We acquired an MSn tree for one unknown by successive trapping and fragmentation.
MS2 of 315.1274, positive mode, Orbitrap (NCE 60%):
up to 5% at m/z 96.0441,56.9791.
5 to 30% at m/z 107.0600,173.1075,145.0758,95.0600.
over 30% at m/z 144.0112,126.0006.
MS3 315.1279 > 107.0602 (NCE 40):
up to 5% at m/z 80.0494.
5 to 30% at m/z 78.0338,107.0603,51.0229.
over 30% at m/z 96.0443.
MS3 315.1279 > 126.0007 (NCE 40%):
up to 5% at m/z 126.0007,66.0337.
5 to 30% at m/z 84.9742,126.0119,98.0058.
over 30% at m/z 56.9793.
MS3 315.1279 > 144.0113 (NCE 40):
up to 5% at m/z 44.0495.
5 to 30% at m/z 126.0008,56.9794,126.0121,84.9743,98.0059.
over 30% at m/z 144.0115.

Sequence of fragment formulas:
C16H19N4OS+ -(C10H12N2OS)-> C6H7N2+
C16H19N4OS+ -(C11H15N3)-> C5H4NOS+
Question: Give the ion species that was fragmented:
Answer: [M+H]+
Question: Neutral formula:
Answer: C16H18N4OS
Question: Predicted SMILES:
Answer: Cc1nc(C(=O)N2CCC3CN(c4ccccn4)CC32)cs1
